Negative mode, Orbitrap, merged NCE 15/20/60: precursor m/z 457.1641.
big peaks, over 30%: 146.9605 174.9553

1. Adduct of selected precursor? [M+Cl]-
2. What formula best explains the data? C23H26N4O4
3. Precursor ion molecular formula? C23H26ClN4O4-
4. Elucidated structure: CCOc1ccc(-c2ccc(=O)n(CCNC(=O)Nc3cc(C)ccc3OC)n2)cc1
